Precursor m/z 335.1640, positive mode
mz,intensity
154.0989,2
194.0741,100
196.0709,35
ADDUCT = [M+H]+
FORMULA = C17H23ClN4O
NAME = 7-{[2-chloro-6-(pyrrolidin-1-yl)phenyl]methyl}-octahydroimidazo[1,5-a]pyrazin-3-one
SMILES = c1cc(Cl)c(CN2CCN3C(=O)NCC3C2)c(N2CCCC2)c1
INSTRUMENT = Bruker timsTOF Pro 2
COLLISION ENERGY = 20 eV
CCS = 170.0
